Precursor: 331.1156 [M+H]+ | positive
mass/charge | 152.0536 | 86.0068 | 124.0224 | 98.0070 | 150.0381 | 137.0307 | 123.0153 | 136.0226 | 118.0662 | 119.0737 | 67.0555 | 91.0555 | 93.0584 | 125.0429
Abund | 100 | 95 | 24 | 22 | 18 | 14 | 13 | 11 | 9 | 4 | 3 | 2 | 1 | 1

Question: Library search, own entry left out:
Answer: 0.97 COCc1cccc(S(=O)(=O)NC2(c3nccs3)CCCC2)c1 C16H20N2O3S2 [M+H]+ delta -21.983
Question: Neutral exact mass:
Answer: 330.1072
Question: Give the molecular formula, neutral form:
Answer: C14H22N2O3S2
Question: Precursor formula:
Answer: C14H23N2O3S2+
Question: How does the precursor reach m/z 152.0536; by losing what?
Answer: C6H13NO3S
Question: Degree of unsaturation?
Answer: 5
Question: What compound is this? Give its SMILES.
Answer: COCC1(S(=O)(=O)NC2(c3nccs3)CCCC2)CC1C
Question: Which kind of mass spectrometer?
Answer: Bruker timsTOF Pro 2
Question: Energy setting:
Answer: 60 eV
Question: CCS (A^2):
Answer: 168.0
